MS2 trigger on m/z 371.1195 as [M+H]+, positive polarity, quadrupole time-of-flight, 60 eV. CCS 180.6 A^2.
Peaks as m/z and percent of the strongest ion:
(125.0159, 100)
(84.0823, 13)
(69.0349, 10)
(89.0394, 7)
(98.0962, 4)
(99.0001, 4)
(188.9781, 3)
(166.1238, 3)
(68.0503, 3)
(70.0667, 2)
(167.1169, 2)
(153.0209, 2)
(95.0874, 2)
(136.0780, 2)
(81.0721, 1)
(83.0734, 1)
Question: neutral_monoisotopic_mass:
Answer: 370.1118
Question: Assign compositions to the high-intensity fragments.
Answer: 125.0159 C7H6Cl+, 98.0962 C6H12N+, 89.0394 C7H5+, 84.0823 C5H10N+, 69.0349 C4H5O+
Question: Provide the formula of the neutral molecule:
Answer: C17H23ClN2O3S
Question: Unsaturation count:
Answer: 7
Question: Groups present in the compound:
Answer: amide, sulfonamide, benzene ring, piperazine, aryl chloride
Question: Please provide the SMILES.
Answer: Cc1c(Cl)cccc1S(=O)(=O)N1CCN(C(=O)C2CC2)CC1(C)C
